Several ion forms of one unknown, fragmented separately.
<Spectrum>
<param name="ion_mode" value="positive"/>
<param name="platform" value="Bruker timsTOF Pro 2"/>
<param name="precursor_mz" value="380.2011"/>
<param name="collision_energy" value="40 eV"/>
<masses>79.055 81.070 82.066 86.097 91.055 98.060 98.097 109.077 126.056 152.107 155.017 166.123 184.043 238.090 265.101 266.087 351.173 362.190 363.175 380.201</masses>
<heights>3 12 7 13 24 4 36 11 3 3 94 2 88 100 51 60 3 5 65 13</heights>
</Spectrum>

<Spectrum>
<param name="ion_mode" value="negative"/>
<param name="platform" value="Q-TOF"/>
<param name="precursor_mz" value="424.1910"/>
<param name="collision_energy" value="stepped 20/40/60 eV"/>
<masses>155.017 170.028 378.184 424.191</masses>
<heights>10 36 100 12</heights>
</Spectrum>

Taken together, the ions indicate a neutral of 379.1938 from 380.2011 as [M+H]+, 379.1928 from 424.1910 as [M+HCOO]-.
FORMULA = C19H29N3O3S
FRAGMENTS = from the [M+H]+ precursor, 363.175 C19H27N2O3S+; 266.087 C13H16NO3S+; 238.090 C12H16NO2S+; 184.043 C8H10NO2S+; 155.017 C7H7O2S+
SMILES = Cc1ccc(S(=O)(=O)N2CCC(C(=O)NC3CCNC3(C)C)CC2)cc1
